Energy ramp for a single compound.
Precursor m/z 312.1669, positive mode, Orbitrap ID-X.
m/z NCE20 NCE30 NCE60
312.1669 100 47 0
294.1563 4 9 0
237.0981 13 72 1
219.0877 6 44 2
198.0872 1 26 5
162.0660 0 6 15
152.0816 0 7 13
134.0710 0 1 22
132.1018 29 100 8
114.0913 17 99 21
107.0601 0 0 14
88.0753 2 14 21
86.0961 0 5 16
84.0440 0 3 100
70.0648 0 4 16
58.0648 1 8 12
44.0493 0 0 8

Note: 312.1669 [C13H22N5O4+] is the top peak at low CE, replaced by 84.0440 [C4H6NO+] once the energy is high.
{"adduct": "[M+H]+", "formula": "C13H21N5O4", "class": "Purines and purine derivatives", "smiles": "CN(CCO)CC(O)Cn1cnc2c1c(=O)n(C)c(=O)n2C", "name": "Xanthinol"}
